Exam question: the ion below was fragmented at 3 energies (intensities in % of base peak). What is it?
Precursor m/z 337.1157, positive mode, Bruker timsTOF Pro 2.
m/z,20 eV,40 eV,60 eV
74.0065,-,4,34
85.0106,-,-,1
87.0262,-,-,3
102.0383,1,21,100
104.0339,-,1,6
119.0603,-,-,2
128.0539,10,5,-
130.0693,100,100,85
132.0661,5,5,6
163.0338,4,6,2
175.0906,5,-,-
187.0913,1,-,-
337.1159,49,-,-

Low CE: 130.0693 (C6H12NS+) most intense. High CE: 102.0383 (C4H8NS+) most intense.
Name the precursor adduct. [M+H]+
Peak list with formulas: 130.0693 C6H12NS+; 102.0383 C4H8NS+; 74.0065 C2H4NS+
Proposed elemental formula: C15H20N4OS2
Can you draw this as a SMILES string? CC(C(=O)N1CCc2c(sc(N)c2C#N)C1)N1CCSCC1
